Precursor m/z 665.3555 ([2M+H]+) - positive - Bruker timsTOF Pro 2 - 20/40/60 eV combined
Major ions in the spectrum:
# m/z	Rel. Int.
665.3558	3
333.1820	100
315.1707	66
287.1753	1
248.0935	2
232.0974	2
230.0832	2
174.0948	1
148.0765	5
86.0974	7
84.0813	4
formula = C18H24N2O4
fragments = 333.1820 C18H25N2O4+; 315.1707 C18H23N2O3+; 148.0765 C9H10NO+; 86.0974 C5H12N+; 84.0813 C5H10N+
smiles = Cc1cc(C)c(C(=O)O)cc1NC(=O)C1CC(=O)N(CC(C)C)C1
